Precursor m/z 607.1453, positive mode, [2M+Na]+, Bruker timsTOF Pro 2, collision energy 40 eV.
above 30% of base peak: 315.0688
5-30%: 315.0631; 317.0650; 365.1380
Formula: C13H13FN4OS
